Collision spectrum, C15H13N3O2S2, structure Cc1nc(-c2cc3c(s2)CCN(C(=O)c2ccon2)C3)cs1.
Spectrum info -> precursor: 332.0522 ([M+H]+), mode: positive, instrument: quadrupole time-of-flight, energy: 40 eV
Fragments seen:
strong (>30%): 135.027 178.999 [C9H7S2+] 187.046 208.026 [C10H10NS2+] 220.026 [C11H10NS2+]
medium (5-30%): 134.019 166.999 207.018
Ion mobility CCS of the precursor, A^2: 182.0
